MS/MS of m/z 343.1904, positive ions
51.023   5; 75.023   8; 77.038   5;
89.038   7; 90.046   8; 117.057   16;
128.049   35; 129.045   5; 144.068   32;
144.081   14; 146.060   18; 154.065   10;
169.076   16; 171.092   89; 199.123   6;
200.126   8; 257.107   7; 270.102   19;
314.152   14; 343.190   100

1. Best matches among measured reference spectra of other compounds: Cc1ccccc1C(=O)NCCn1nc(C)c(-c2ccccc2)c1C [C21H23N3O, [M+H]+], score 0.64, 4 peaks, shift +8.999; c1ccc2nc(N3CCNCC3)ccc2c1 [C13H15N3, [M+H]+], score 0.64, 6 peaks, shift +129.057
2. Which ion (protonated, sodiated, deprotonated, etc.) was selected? [M+H]+
3. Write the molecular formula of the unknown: C22H22N4
4. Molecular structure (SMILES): CCn1c(=NN=c2ccc3ccccc3n2CC)ccc2ccccc21
5. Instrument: Orbitrap ID-X, MSn scans merged into one pseudo-MS2
6. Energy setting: NCE 20/40/45/60 merged
